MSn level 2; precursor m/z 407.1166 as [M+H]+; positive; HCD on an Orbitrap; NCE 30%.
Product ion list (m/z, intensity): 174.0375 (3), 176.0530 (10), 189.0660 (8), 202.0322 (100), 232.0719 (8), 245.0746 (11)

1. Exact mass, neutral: 406.1100
2. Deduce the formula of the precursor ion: C21H19N4O3S+
3. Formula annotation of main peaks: 245.0746 C13H13N2OS+, 232.0719 C11H10N3O3+, 202.0322 C11H8NOS+, 189.0660 C10H9N2O2+, 176.0530 C10H10NS+
4. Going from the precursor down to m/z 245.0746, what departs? C8H6N2O2
5. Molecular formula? C21H18N4O3S
6. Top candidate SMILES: Cc1nc(-c2ccccc2)sc1C(=O)NCCn1nc(-c2ccco2)ccc1=O
